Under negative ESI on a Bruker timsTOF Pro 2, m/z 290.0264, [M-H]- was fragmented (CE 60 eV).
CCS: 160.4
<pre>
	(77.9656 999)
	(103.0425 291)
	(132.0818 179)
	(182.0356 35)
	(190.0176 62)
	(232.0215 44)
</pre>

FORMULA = C11H14ClNO4S
FRAGMENTS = 232.0215 C9H11ClNO2S-, 77.9656 NO2S-
SMILES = CCCc1ccc(Cl)c(S(=O)(=O)NCC(=O)O)c1
